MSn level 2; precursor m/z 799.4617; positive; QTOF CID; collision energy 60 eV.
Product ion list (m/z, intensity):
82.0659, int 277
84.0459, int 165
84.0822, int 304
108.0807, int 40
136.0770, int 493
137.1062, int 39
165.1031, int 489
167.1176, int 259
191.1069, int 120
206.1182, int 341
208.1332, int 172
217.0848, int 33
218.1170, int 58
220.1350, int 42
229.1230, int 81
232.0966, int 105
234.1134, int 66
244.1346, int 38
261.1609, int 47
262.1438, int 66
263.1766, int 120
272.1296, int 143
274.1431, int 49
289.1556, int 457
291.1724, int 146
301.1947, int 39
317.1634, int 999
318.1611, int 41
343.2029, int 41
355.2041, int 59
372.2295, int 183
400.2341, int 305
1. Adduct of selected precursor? [2M+H]+
2. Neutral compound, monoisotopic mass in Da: 399.2270
3. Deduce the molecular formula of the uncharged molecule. C21H29N5O3
4. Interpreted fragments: 400.2341 C21H30N5O3+; 232.0966 C13H14NO3+; 208.1332 C12H18NO2+; 206.1182 C12H16NO2+; 191.1069 C12H15O2+; 84.0822 C5H10N+; 84.0459 C4H6NO+; 82.0659 C5H8N+
5. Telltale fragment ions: 84.0822 = tetrahydropyridinium (piperidine type)
6. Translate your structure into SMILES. COc1cc(OC)cc(C2CCN(C(=O)c3nnn(C4CCNCC4)c3C)C2)c1
